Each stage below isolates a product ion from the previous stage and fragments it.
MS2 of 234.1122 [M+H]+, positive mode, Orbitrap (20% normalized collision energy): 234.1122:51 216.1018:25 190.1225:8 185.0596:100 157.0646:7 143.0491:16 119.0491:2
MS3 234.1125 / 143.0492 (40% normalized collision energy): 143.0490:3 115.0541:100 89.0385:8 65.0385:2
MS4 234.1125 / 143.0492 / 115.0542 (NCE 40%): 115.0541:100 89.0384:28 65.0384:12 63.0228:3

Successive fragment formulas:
C13H16NO3+, minus C3H9NO2 gives C10H7O+, minus CO gives C9H7+
1. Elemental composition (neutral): C13H15NO3
2. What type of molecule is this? Organoheterocyclic compounds > Piperidines
3. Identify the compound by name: 1-methyl-6-oxo-2-phenylpiperidine-3-carboxylic acid
4. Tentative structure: CN1C(=O)CCC(C(=O)O)C1c1ccccc1
